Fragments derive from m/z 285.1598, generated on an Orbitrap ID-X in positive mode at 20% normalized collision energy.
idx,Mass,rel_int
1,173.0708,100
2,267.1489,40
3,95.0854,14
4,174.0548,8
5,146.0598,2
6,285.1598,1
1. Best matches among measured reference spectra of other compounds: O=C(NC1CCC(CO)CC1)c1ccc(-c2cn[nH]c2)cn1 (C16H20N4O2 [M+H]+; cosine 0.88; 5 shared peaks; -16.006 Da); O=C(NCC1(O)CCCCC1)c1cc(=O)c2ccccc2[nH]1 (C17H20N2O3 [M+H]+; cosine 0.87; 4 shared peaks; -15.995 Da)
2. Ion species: [M+H]+
3. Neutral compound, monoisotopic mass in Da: 284.1525
4. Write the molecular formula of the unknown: C17H20N2O2
5. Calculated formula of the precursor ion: C17H21N2O2+
6. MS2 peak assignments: 267.1489 C17H19N2O+; 173.0708 C10H9N2O+; 95.0854 C7H11+
7. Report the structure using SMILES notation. O=C(NCC1(O)CCCCC1)c1ccc2ccccc2n1
